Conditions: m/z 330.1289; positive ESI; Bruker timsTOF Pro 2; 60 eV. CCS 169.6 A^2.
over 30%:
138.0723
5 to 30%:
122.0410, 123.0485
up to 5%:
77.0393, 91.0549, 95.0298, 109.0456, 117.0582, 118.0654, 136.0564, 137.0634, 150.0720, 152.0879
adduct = [M+H]+
diagnostic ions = 109.0456 = fluorobenzyl
formula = C14H20FN3O3S
name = 4-{[4-(2-fluorophenyl)piperazin-1-yl]sulfonyl}morpholine
smiles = O=S(=O)(N1CCOCC1)N1CCN(c2ccccc2F)CC1
